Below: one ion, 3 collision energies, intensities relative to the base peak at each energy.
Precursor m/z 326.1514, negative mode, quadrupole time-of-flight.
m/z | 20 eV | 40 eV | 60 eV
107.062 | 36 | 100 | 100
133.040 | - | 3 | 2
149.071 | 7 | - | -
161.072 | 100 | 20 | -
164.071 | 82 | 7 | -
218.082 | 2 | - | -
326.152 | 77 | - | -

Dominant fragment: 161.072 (C9H9N2O-) at low energy, 107.062 (C6H7N2-) at high energy.
Q: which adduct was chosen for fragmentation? [M-H]-
Propose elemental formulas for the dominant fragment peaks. 164.071 C9H10NO2-; 161.072 C9H9N2O-; 107.062 C6H7N2-
Provide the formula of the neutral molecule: C18H21N3O3
Structure, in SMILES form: CCOc1ccc(C(=O)NCCC(=O)Nc2ccc(C)cn2)cc1
